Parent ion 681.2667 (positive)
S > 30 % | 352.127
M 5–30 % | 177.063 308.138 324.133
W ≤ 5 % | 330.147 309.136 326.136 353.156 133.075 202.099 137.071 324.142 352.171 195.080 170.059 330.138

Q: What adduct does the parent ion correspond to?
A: [2M+Na]+
Q: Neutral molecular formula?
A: C17H19N3O4
Q: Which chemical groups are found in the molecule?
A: carboxylic acid; amide; benzene ring; pyrazole
Q: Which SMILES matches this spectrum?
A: Cc1nn(C)c(C)c1C(=O)N1CCOc2ccccc2C1C(=O)O
Q: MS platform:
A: Bruker timsTOF Pro 2
Q: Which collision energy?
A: 40 eV
Q: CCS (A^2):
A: 293.4
